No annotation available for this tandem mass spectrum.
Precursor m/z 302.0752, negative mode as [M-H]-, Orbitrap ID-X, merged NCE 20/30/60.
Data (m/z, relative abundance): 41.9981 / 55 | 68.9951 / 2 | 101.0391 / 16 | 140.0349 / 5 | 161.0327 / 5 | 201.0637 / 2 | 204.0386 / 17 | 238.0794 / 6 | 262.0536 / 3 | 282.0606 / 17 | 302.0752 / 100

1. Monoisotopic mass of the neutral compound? 303.0831
2. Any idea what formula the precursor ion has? C12H11F3N3O3-
3. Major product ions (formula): 238.0794 C11H10F2N3O-; 204.0386 C7H5F3N3O-; 41.9981 CNO-
4. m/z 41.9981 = CNO-
5. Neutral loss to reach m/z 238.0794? CHFO2
6. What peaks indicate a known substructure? 41.9981 = cyanate
7. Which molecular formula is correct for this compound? C12H12F3N3O3
8. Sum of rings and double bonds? 7
9. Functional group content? carboxylic acid; amide; pyrimidine; trifluoromethyl
10. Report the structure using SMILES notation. c1(C(=O)NCC2(C(=O)O)CC2)nc(C)cc(C(F)(F)F)n1
